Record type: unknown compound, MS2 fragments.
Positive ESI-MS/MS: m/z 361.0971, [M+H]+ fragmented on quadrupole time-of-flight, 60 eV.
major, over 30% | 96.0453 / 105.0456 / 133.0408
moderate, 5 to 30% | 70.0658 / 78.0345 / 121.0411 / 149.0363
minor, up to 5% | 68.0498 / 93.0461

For [M+H]+ the neutral molecule weighs 361.0971 - 1.0073 = 360.0898.
formula_candidates=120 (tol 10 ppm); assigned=C16H16N4O4S; error=+1.7 ppm; rdbe=11
Subformula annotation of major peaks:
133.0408 C7H5N2O+, loss of C9H12N2O3S
105.0456 C6H5N2+, loss of C10H12N2O4S
96.0453 C5H6NO+, loss of C11H11N3O3S
78.0345 C5H4N+, loss of C11H13N3O4S
70.0658 C4H8N+, loss of C12H9N3O4S; pyrrolinium (proline/pyrrolidine immonium)
68.0498 C4H6N+, loss of C12H11N3O4S
Each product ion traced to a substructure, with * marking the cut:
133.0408 *c1ccc2[nH]c(=O)[nH]c2c1
96.0453 *Oc1cccnc1
78.0345 *c1cccnc1
70.0658 *C1CCN(*)C1
Verdict: O=c1[nH]c2ccc(S(=O)(=O)N3CCC(Oc4cccnc4)C3)cc2[nH]1 (formula C16H16N4O4S).
